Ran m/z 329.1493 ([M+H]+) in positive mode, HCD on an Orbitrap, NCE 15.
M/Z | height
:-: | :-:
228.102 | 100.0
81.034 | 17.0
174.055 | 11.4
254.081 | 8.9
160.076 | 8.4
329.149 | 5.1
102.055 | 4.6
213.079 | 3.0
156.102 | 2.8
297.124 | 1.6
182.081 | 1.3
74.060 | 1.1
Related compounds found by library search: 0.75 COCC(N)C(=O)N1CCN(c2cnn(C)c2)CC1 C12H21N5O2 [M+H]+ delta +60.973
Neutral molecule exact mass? 328.1423
Formula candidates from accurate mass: C18H20N2O4 (-0.9 ppm), C13H20F4N2O3 (+3.1 ppm), C11H26ClN4O3P (-3.3 ppm), C18H23ClF2O (+4.5 ppm); 25 CHNOPSFCl formulas within 5 ppm
Candidate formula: C18H20N2O4
Precursor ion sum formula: C18H21N2O4+
Groups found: amide; methoxy; benzene ring; indole; furan
Structure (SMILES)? COCCN(Cc1ccoc1)C(=O)c1cc2ccc(OC)cc2[nH]1
